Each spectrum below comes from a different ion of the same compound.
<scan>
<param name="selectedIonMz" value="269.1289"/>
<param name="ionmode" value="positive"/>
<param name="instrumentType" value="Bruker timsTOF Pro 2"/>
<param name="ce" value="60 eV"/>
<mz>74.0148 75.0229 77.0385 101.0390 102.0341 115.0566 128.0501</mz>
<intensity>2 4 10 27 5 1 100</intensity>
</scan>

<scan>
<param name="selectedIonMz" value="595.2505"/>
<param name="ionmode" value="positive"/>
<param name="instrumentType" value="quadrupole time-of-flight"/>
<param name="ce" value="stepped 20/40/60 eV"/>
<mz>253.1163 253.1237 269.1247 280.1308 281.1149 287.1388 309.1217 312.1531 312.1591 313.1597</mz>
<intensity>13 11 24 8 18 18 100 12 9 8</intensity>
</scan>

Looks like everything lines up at 286.1322 from 269.1289 as [M+H-H2O]+; 286.1306 from 595.2505 as [2M+Na]+ neutral.
- What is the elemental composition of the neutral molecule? C16H18N2O3
- Which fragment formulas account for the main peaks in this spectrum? from the [2M+Na]+ precursor, 309.1217 C16H18N2NaO3+
- Can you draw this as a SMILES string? O=C(NCC1(O)CCOCC1)c1nccc2ccccc12
